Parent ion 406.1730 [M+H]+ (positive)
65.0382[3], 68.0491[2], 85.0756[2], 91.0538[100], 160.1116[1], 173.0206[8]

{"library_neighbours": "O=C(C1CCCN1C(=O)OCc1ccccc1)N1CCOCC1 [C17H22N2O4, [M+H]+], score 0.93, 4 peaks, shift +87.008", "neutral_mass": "405.1664", "formula": "C21H22F3N3O2", "fragments": "173.0206 C8H4F3O+, 91.0538 C7H7+, 65.0382 C5H5+", "smiles": "O=C(CNC(=O)c1cccc(C(F)(F)F)c1)NC1CCN(Cc2ccccc2)C1", "instrument": "Orbitrap ID-X", "collision_energy": "60% (normalized)"}
